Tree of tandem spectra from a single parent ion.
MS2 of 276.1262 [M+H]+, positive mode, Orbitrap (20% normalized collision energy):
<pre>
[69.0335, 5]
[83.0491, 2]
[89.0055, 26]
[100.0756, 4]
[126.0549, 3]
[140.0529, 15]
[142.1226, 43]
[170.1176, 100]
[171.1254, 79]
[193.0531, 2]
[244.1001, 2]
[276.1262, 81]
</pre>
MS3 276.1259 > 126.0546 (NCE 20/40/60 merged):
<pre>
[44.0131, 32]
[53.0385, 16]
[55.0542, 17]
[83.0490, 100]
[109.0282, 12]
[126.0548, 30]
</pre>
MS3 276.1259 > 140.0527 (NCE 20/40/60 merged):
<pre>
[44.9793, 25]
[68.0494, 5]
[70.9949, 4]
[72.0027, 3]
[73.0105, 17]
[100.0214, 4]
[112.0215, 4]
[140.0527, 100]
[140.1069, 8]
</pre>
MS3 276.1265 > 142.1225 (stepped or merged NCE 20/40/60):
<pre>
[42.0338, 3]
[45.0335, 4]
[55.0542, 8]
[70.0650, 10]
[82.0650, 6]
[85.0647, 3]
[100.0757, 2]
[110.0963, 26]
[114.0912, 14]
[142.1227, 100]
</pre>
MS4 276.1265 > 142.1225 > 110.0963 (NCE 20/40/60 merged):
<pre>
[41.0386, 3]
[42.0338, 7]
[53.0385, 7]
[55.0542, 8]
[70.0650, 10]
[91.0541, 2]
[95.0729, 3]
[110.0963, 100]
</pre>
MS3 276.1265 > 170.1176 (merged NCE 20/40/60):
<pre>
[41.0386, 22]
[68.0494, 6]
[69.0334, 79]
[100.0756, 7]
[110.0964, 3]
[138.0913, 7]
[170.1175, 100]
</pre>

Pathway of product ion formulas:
C12H22NO4S+ -(C6H14O2S)-> C6H8NO2+
C12H22NO4S+ -(C4H6O3S)-> C8H16NO+ -(CH4O)-> C7H12N+
C12H22NO4S+ -(C3H6O2S)-> C9H16NO2+
1. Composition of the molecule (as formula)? C12H21NO4S
2. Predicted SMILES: COC1CCN(C(=O)C(C)(C)S(=O)(=O)C2CC2)C1
